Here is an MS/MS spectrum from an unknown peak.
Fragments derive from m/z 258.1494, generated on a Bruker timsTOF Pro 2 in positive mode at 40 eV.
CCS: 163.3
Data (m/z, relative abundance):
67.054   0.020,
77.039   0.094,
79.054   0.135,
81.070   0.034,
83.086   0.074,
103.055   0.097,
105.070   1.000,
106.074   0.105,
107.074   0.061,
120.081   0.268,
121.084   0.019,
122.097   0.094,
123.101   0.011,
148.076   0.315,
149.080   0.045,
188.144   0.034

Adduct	[M+H-H2O]+
Neutral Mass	275.1521
Precursor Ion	C16H20NO2+
Fragments	148.076 C9H10NO+, 120.081 C8H10N+, 105.070 C8H9+, 103.055 C8H7+, 79.054 C6H7+
Diagnostic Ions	77.039 = phenyl
Formula	C16H21NO3
Rdbe	7
Groups	carboxylic acid, amide, benzene ring
Smiles	Cc1cccc(NC(=O)CC2(C(=O)O)CCCC2)c1C
